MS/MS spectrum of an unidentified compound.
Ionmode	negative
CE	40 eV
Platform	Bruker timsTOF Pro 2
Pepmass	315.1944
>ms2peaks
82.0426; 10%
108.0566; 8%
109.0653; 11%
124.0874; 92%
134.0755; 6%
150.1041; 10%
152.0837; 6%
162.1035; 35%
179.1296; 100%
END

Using [M-H]-, the arithmetic 315.1944 + 1.0073 gives 316.2017 Da for M.
16 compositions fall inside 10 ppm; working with C16H24N6O (+1.6 ppm; RDBE 8).
Taking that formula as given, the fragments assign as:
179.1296 C9H15N4-, loss of C7H8N2O
162.1035 C9H12N3-, loss of C7H11N3O
124.0874 C6H10N3-, loss of C10H13N3O
109.0653 C7H9O-, loss of C9H14N6
82.0426 C3H4N3-, loss of C13H19N3O
Name: 3-(1-methyl-1H-pyrazol-4-yl)-N-[3-(propan-2-yl)-5H,6H,7H,8H-[1,2,4]triazolo[4,3-a]pyridin-6-yl]propanamide; Formula: C16H24N6O; SMILES: CC(C)c1nnc2n1CC(NC(=O)CCc1cnn(C)c1)CC2
